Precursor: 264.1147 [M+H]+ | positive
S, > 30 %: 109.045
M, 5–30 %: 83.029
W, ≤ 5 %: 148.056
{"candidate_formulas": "C5H16ClF2N7O (+0.5 ppm), C13H14FN3O2 (+1.6 ppm), C10H15F2N3O3 (-2.8 ppm), C7H16F3N3O4 (-7.1 ppm); 15 CHNOPSFCl formulas within 10 ppm", "formula": "C13H14FN3O2", "fragments": "148.056 C9H7FN+; 109.045 C7H6F+", "diagnostic_ions": "109.045 = fluorobenzyl", "groups": "urea, benzene ring, aryl fluoride", "smiles": "Cc1cc(NC(=O)N(C)Cc2ccc(F)cc2)no1", "name": "1-[(4-fluorophenyl)methyl]-1-methyl-3-(5-methyl-1,2-oxazol-3-yl)urea", "instrument": "Bruker timsTOF Pro 2", "collision_energy": "40 eV", "ccs": "154.2"}
